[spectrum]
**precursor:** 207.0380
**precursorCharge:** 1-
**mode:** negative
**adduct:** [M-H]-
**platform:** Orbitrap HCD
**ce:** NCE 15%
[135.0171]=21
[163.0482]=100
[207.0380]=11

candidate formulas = C12H10ClF (-1.1 ppm), C10H6F2N2O (+2.2 ppm), C7H7F3N2O2 (-3.3 ppm); 4 CHNOPSFCl formulas within 5 ppm
formula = C7H7F3N2O2
fragments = 163.0482 C6H6F3N2-; 135.0171 C4H2F3N2-
smiles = CCn1ncc(C(=O)O)c1C(F)(F)F
